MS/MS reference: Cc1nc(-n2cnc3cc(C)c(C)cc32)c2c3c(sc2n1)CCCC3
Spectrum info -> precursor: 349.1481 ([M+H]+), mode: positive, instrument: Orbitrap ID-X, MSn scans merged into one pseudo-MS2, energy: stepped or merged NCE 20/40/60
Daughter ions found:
79.054	4
91.054	12
95.049	3
95.990	2
115.054	2
116.049	3	C8H6N+
122.006	4
134.006	4
147.091	9	C9H11N2+
160.009	4	C8H4N2S+
175.032	10	C9H7N2S+
176.053	15
203.064	100	C11H11N2S+
306.093	4	C17H14N4S+
321.117	8	C18H17N4S+
349.148	71	C20H21N4S+
